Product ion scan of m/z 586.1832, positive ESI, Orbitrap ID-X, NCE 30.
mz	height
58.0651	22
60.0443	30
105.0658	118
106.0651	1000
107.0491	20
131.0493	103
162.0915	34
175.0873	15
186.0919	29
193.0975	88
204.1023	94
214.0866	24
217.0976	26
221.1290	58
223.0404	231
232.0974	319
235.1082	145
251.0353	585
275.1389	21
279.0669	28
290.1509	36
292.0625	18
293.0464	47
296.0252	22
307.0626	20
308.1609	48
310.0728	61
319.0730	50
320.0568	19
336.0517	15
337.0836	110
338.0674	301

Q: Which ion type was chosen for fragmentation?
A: [M+H]+
Q: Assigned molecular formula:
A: C25H33Cl2N5O7
Q: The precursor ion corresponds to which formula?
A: C25H34Cl2N5O7+
Q: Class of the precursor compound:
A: Organic acids and derivatives > Peptidomimetics > Hybrid peptides
Q: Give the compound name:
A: Astin A
Q: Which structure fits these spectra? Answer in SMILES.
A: c1cccc(C2CC(=O)NC(C(C)O)C(=O)N3CC(Cl)C(Cl)C3C(=O)NC(CC)C(=O)NC(CO)C(=O)N2)c1
